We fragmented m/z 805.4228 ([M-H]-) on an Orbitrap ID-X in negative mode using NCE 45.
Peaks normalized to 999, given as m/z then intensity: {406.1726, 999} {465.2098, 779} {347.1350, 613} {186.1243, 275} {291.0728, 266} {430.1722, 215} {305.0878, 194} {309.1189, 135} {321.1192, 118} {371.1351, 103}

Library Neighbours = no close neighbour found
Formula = C42H56F2N8O6
Precursor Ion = C42H55F2N8O6-
Fragments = 186.1243 C8H16N3O2-
Name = Birinapant
Smiles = C1(Cc2c(-c3[nH]c4cc(F)ccc4c3CC3CC(O)CN3C(=O)C(CC)NC(=O)C(C)NC)[nH]c3cc(F)ccc23)CC(O)CN1C(=O)C(CC)NC(=O)C(C)NC
